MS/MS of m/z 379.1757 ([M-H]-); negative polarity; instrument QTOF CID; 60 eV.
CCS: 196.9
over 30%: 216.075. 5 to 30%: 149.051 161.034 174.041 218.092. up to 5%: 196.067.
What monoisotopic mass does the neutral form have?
380.1824
Precursor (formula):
C19H22F3N4O-
Assigned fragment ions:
218.092 C9H11F3N3-; 216.075 C9H9F3N3-; 174.041 C7H5F3N2-; 161.034 C6H4F3N2-; 149.051 C8H6FN2-
Assignment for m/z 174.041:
C7H5F3N2-
Loss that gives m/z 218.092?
C10H11NO
Molecular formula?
C19H23F3N4O
Rings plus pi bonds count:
9
Detected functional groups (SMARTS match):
amide, tertiary amine, benzene ring, piperidine, imidazole, trifluoromethyl
Output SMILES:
CN(C)Cc1ccccc1C(=O)N1CCCC(c2ncc(C(F)(F)F)[nH]2)C1
